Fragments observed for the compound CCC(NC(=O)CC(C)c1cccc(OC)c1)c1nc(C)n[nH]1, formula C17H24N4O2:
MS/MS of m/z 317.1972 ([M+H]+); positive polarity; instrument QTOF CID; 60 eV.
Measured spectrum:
124.0874	100
105.0701	54
96.0559	37
135.0809	33
103.0544	28
79.0545	26
77.0388	21
84.0559	14
120.0574	13
91.0548	12
121.0650	9
83.0607	7
68.0500	4
119.0492	2
CCS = 172.3
